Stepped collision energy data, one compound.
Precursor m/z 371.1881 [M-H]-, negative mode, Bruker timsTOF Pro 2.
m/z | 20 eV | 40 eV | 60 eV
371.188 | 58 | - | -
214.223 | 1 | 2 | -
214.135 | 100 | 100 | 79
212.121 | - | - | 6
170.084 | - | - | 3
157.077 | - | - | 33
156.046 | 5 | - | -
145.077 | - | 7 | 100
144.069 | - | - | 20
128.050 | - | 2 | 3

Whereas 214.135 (C13H16N3-) is the most intense fragment under gentle conditions, 145.077 (C9H9N2-) prevails under harsh ones.
1. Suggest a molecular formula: C23H24N4O
2. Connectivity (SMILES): Cc1ccc2[nH]c(C3CCCN(C(=O)Cc4c[nH]c5ccccc45)C3)nc2c1
3. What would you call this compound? 2-(1H-indol-3-yl)-1-[3-(5-methyl-1H-1,3-benzodiazol-2-yl)piperidin-1-yl]ethan-1-one
